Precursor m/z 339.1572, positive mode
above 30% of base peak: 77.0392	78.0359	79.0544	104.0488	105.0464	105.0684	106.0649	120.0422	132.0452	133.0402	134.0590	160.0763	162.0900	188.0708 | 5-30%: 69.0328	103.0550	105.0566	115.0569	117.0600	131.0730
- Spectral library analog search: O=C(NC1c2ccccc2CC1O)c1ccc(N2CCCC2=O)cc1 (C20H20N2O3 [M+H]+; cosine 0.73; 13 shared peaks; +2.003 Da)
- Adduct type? [M+H]+
- Formula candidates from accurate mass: C17H18N6O2 (+2.4 ppm), C22H20F2O (+5.0 ppm), C22H18N4 (-9.5 ppm); 55 CHNOPSFCl formulas within 10 ppm
- Provide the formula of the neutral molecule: C17H18N6O2
- What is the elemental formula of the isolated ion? C17H19N6O2+
- Notes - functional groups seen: amide, benzene ring, pyridine
- Proposed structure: Cc1ccc(NC(=O)CN(C)C(=O)c2cnc3c(c2)nnn3C)cc1
- Instrument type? Bruker timsTOF Pro 2
- Energy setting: 60 eV
- CCS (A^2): 257.0
